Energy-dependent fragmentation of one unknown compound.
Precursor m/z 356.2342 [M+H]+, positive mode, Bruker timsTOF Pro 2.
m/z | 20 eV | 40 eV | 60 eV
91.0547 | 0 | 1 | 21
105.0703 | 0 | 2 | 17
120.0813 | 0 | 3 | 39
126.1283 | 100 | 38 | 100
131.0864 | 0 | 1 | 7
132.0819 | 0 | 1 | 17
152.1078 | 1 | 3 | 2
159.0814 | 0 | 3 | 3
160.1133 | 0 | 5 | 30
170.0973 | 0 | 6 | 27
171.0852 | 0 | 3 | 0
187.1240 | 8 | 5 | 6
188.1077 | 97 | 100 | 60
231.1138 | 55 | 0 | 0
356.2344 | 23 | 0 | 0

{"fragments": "231.1138 C13H15N2O2+; 188.1077 C12H14NO+; 170.0973 C12H12N+; 160.1133 C11H14N+; 132.0819 C9H10N+; 126.1283 C8H16N+; 120.0813 C8H10N+; 105.0703 C8H9+", "formula": "C21H29N3O2", "smiles": "O=C1CCCN1CC(NC(=O)N1CCC2(CCC2)CC1)c1ccccc1"}
